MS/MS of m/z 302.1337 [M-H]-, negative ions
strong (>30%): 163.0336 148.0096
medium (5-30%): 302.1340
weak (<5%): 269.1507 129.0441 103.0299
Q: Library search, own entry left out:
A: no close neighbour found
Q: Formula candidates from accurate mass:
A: C11H24F2NO4P (-0.4 ppm), C16H21N3OS (+1.5 ppm), C14H23FNO3P (+3.4 ppm), C8H20ClF2N7O (+7.9 ppm); 28 CHNOPSFCl formulas within 10 ppm
Q: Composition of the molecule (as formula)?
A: C16H21N3OS
Q: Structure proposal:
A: CC(Sc1cc(C#N)ccn1)C(=O)NC1CCCCC1C
Q: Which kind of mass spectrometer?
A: Bruker timsTOF Pro 2
Q: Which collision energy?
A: stepped 20/40/60 eV
Q: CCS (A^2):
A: 176.2
